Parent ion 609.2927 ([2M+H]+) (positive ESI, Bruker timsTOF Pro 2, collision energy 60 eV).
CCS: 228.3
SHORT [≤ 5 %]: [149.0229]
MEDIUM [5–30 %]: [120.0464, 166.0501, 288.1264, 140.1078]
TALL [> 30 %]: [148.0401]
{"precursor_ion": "C32H41N4O8+", "formula": "C16H20N2O4", "rdbe": "8", "smiles": "NC(=O)c1cccc(C(=O)N2CCCCC2CCC(=O)O)c1"}
